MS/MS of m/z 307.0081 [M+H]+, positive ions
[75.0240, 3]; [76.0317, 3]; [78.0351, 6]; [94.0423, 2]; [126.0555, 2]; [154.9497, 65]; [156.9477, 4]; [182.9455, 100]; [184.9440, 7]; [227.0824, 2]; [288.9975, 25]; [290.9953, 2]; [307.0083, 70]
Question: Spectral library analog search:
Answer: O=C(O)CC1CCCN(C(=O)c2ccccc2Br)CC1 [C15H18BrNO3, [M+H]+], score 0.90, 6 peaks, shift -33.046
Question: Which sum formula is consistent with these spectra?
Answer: C13H11BrN2O2
Question: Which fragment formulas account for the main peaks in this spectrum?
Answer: 288.9975 C13H10BrN2O+; 182.9455 C7H4BrO+; 154.9497 C6H4Br+; 78.0351 C5H4N+; 76.0317 C6H4+
Question: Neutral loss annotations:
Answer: H2O (water) to 288.9975
Question: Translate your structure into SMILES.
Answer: COc1cccnc1NC(=O)c1ccccc1Br
Question: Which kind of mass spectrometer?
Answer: Bruker timsTOF Pro 2
Question: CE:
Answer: stepped 20/40/60 eV
Question: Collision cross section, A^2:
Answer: 154.0
